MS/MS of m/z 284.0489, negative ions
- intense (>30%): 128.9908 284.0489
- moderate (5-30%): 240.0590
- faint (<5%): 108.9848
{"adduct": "[M-H]-", "formula": "C13H13ClFNO3", "rdbe": "7", "smiles": "O=C(O)C1CCCN(C(=O)c2c(F)cccc2Cl)C1", "instrument": "Orbitrap ID-X, MSn scans merged into one pseudo-MS2", "collision_energy": "NCE 20/30/40/60 merged"}
